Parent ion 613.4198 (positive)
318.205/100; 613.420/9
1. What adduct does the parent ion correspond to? [2M+Na]+
2. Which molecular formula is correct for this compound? C17H29NO3
3. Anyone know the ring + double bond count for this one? 4
4. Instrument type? Bruker timsTOF Pro 2
5. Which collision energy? 20 eV
6. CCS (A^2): 260.4
